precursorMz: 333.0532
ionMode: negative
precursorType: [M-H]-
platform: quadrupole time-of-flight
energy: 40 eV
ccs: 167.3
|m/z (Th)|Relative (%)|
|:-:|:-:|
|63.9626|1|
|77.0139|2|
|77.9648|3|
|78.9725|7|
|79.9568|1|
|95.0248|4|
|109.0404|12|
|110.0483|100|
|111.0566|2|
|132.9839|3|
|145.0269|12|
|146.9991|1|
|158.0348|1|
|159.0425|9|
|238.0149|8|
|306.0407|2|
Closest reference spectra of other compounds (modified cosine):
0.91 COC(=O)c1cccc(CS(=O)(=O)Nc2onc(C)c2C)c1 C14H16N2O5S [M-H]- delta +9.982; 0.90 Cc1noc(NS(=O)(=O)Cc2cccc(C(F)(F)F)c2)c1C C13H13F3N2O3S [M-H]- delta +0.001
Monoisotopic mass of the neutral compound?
334.0599
MolecularFormula:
C13H13F3N2O3S
Determine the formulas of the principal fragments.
159.0425 C8H6F3-; 145.0269 C7H4F3-; 110.0483 C5H6N2O-; 109.0404 C5H5N2O-; 78.9725 HNO2S-
Structure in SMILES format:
n1oc(NS(=O)(=O)Cc2ccccc2C(F)(F)F)c(C)c1C
